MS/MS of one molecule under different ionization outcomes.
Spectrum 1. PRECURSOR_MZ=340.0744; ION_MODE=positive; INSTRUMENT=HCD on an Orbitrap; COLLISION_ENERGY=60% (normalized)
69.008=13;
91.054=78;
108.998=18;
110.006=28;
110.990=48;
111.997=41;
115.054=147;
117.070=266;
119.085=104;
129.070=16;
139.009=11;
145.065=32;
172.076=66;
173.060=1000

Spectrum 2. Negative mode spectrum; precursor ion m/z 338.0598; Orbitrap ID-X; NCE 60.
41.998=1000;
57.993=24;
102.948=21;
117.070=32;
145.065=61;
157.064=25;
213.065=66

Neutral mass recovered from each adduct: 339.0671 from 340.0744 as [M+H]+; 339.0671 from 338.0598 as [M-H]-.
MolecularFormula: C17H13N3O3S. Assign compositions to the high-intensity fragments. from the [M-H]- precursor, 117.070 C9H9-; 41.998 CNO-. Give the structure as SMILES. Cc1ccc2c(C)c(C(=O)Nc3nonc3-c3cccs3)oc2c1. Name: 3,6-dimethyl-N-[4-(2-thienyl)-1,2,5-oxadiazol-3-yl]-1-benzofuran-2-carboxamide.
